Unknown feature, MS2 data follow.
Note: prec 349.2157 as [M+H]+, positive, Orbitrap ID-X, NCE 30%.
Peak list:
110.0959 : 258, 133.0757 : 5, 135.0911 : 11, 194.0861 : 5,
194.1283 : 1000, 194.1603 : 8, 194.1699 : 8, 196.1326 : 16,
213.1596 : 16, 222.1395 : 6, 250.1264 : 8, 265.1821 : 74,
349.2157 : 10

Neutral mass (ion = [M+H]+): 349.2157 - 1.0073 = 348.2084 Da.
Searched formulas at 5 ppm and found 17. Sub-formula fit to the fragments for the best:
C14H26F2N6O2 -0.3 ppm, 93%
C15H30FN4O2P -1.8 ppm, 93%
C17H25FN6O +3.0 ppm, 97%
C17H25FN6O explains the most fragment signal, so it is taken as the formula (+3.0 ppm, 8 rings plus double bonds).
Here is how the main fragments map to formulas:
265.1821 C14H22FN4+, loss of C3H4N2O
194.1283 C10H16N3O+, loss of C7H10FN3
110.0959 C7H12N+, loss of C10H14FN5O
Bond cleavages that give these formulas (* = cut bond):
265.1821 *CN1CCC(CN(C)c2ncnc(CC)c2F)CC1
194.1283 *CC1CCN(Cc2noc(C)n2)CC1
110.0959 *CC1CCN(C*)CC1
These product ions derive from CCc1ncnc(N(C)CC2CCN(Cc3noc(C)n3)CC2)c1F, molecular formula C17H25FN6O.
